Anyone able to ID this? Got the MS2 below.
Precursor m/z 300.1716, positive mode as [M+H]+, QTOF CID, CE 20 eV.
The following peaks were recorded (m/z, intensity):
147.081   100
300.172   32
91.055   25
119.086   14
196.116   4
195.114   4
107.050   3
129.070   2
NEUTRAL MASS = 299.1634
FRAGMENTS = 147.081 C10H11O+, 119.086 C9H11+, 91.055 C7H7+
FORMULA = C17H21N3O2
SMILES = C1CC(c2nc(C)no2)CN1Cc1ccccc1OC1CC1
